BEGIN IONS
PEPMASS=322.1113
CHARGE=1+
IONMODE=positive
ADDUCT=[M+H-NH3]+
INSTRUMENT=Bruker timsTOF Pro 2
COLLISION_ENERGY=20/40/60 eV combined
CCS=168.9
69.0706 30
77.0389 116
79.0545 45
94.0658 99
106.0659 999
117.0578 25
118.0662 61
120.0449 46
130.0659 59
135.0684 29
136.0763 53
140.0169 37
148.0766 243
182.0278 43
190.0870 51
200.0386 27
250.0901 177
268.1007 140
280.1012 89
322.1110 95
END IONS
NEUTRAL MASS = 338.1300
PRECURSOR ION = C16H20NO4S+
FRAGMENTS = 250.0901 C13H16NO2S+; 148.0766 C9H10NO+; 106.0659 C7H8N+
DIAGNOSTIC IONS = 77.0389 = phenyl
FORMULA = C16H22N2O4S
RDBE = 7
GROUPS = amide; benzene ring
SMILES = NC(=O)CCN(C(=O)CS(=O)(=O)C1CCCC1)c1ccccc1
